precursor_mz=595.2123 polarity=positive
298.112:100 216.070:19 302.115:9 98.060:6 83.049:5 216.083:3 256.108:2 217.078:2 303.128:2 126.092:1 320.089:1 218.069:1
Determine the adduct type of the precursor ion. [2M+H]+
Formula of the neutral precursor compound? C14H19NO4S
Q: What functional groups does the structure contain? amide, sulfone, benzene ring
In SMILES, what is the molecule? CS(=O)(=O)c1ccc(OCCNC(=O)C2CCC2)cc1
Instrument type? Bruker timsTOF Pro 2
Energy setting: stepped 20/40/60 eV
Collision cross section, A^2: 222.2
